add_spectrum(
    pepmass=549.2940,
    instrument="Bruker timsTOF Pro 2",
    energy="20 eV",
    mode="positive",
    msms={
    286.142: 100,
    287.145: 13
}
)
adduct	[2M+Na]+
formula	C15H21NO3
fragments	286.142 C15H21NNaO3+
